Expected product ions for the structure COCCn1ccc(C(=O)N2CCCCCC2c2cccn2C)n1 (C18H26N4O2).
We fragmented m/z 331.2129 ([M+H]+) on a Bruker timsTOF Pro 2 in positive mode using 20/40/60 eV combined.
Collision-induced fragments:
250.156 / 21 "C13H20N3O2+"; 237.143 / 6; 236.142 / 7; 162.128 / 100 "C11H16N+"; 153.067 / 56 "C7H9N2O2+"; 108.082 / 26 "C7H10N+"; 95.025 / 12 "C4H3N2O+"; 94.066 / 7 "C6H8N+"
CCS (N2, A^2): 272.7
